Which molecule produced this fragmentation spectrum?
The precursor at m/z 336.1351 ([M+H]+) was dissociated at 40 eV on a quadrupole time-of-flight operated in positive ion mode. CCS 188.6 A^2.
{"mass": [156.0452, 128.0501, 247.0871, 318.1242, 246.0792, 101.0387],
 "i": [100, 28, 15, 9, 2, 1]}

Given [M+H]+, one obtains M = 336.1351 - 1.0073 = 335.1278 Da.
Candidate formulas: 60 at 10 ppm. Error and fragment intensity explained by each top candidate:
C12H17N9OS +0.4 ppm, 100%
C17H22NO4P -2.5 ppm, 100%
C19H17N3O3 +2.5 ppm, 100%
Parsimony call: C19H17N3O3 (+2.5 ppm, RDBE 13) beats C12H17N9OS, which covers the fragments equally but needs more heteroatom kinds.
Can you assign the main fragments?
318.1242 C19H16N3O2+, loss of water (H2O)
247.0871 C16H11N2O+, loss of C3H7NO2
156.0452 C10H6NO+, loss of C9H12N2O2
128.0501 C9H6N+, loss of C10H12N2O3
Substructures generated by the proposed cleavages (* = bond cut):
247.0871 *c1ccc(NC(=O)c2cccc3cccnc23)cc1
156.0452 *C(=O)c1cccc2cccnc12
128.0501 *c1cccc2cccnc12
Assigned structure O(CCC(N)=O)c1ccc(NC(=O)c2cccc3cccnc23)cc1; molecular formula C19H17N3O3.
Some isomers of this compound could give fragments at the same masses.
